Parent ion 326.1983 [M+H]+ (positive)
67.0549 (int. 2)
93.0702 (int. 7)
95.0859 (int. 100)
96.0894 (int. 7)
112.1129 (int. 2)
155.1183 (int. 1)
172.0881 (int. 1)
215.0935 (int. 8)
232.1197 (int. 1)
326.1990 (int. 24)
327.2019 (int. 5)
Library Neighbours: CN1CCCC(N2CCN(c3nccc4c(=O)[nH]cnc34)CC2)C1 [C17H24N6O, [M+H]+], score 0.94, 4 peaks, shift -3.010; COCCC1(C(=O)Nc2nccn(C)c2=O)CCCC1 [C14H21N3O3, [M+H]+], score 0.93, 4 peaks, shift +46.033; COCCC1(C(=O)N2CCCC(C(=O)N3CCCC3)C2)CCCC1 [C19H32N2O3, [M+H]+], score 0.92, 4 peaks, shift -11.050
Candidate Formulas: C18H23N5O (+2.3 ppm), C12H28ClN5O3 (+9.1 ppm), C11H28N5O4P (+9.6 ppm); 21 CHNOPSFCl formulas within 10 ppm
Formula: C18H23N5O
Smiles: c1c(C(C)NC(=O)NC(C2CC2)C2CC2)cccc1-n1cncn1
Instrument: Bruker timsTOF Pro 2
Collision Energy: 20 eV
Ccs: 179.7
